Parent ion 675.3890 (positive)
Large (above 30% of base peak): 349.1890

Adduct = [2M+Na]+
Formula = C20H26N2O2
Fragments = 349.1890 C20H26N2NaO2+
Instrument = Bruker timsTOF Pro 2
Collision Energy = 40 eV
Ccs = 252.8
